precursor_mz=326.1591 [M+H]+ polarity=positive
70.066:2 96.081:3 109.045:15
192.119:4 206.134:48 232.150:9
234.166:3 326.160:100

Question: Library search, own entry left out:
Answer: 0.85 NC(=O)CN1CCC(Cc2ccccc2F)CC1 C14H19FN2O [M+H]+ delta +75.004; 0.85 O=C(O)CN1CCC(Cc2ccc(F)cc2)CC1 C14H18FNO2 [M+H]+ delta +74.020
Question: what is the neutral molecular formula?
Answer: C17H24FNO2S
Question: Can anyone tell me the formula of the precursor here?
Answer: C17H25FNO2S+
Question: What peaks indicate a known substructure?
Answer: 109.045 = fluorobenzyl
Question: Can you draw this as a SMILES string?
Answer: O=S1(=O)CCCC1CN1CCC(Cc2ccc(F)cc2)CC1
Question: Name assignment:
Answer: 2-({4-[(4-fluorophenyl)methyl]piperidin-1-yl}methyl)-1lambda6-thiolane-1,1-dione
Question: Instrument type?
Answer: Bruker timsTOF Pro 2
Question: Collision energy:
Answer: 20/40/60 eV combined
Question: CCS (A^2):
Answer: 179.8
